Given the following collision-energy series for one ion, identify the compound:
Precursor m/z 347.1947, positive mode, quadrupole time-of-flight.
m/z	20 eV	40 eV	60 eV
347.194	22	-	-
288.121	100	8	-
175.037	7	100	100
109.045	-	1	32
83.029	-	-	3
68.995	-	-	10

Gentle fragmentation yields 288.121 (C14H17F3NO2+) as the main ion, while stronger fragmentation makes 175.037 (C8H6F3O+) the main ion.
{"adduct": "[M+H]+", "fragments": "288.121 C14H17F3NO2+, 175.037 C8H6F3O+, 68.995 CF3+", "formula": "C17H25F3N2O2", "smiles": "CC(C)NC1(CO)CCN(Cc2ccc(OC(F)(F)F)cc2)CC1"}
